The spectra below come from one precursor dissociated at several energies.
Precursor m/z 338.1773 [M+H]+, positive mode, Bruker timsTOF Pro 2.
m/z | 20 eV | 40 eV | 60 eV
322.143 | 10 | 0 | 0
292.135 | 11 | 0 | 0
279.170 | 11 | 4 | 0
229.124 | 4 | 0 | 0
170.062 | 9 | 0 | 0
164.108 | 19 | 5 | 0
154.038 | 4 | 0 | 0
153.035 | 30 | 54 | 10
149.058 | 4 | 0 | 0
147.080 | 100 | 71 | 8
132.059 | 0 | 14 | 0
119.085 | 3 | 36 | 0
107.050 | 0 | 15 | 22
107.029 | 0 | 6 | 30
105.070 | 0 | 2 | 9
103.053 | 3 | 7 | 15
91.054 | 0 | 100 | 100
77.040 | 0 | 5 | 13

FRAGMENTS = 292.135 C16H19FNO3+, 153.035 C8H6FO2+, 119.085 C9H11+, 107.029 C7H4F+, 103.053 C8H7+, 91.054 C7H7+
FORMULA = C18H24FNO4
SMILES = CCOC1CC(NC(=O)c2ccc(CO)c(F)c2)C12CCOCC2
